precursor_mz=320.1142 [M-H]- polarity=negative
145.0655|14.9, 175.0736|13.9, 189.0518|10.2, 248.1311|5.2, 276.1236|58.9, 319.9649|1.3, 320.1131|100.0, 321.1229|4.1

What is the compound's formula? C16H19NO6
Major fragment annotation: 276.1236 C15H18NO4-; 145.0655 C10H9O-
Which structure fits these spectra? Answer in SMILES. COCCN1C(=O)CCC(C(=O)O)C1c1cccc2c1OCO2
Name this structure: 2-(1,3-dioxaindan-4-yl)-1-(2-methoxyethyl)-6-oxopiperidine-3-carboxylic acid
Which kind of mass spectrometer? Bruker timsTOF Pro 2
Which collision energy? 20 eV
CCS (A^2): 185.8
